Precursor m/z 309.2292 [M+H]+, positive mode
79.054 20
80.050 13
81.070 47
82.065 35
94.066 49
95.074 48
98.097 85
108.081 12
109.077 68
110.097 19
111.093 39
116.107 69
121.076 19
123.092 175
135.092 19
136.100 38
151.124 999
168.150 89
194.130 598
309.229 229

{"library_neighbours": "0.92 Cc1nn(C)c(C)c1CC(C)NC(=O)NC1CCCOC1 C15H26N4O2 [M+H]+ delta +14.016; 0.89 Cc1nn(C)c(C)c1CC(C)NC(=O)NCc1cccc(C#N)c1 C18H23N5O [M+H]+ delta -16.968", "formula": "C16H28N4O2", "fragments": "194.130 C10H16N3O+; 168.150 C9H18N3+; 151.124 C9H15N2+; 123.092 C7H11N2+; 116.107 C6H14NO+; 109.077 C6H9N2+; 98.097 C6H12N+; 94.066 C6H8N+", "rdbe": "5", "smiles": "Cc1nn(C)c(C)c1CC(C)NC(=O)NC1CCCCC1O", "instrument": "Bruker timsTOF Pro 2", "collision_energy": "stepped 20/40/60 eV", "ccs": "171.2"}
